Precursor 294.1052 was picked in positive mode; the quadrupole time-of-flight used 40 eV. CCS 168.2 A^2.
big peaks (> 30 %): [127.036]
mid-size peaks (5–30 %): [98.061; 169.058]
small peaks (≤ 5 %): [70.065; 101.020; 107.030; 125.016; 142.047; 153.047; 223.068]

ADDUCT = [M+H]+
FORMULA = C14H13F2N3O2
GROUPS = lactam, benzene ring, aryl fluoride
NAME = 4-{3-[(2,4-difluorophenyl)methyl]-1,2,4-oxadiazol-5-yl}-1-methylpyrrolidin-2-one
SMILES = CN1CC(c2nc(Cc3ccc(F)cc3F)no2)CC1=O
